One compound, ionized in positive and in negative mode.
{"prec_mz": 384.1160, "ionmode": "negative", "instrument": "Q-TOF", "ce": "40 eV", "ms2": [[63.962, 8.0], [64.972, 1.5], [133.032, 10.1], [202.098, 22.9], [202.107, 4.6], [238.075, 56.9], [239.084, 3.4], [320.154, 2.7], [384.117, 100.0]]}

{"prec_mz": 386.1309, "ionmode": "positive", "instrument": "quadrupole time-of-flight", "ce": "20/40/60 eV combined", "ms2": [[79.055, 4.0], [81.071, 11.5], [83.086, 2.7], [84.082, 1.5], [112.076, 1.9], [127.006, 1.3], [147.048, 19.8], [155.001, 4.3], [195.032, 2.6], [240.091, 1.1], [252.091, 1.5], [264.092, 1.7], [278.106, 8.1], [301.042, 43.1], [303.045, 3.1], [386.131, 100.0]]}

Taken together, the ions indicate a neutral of 385.1233 from 384.1160 as [M-H]-, 385.1236 from 386.1309 as [M+H]+.
FORMULA: C17H24ClN3O3S
FRAGMENTS: from the [M-H]- precursor, 238.075 C11H13ClN3O-; 202.098 C11H12N3O-; 133.032 C5H9O2S-; 63.962 O2S-
SMILES: O=C(c1cnc(NCC2CCCS(=O)(=O)C2)c(Cl)c1)N1CCCCC1
NAME: 3-({[3-chloro-5-(piperidine-1-carbonyl)pyridin-2-yl]amino}methyl)-1lambda6-thiane-1,1-dione
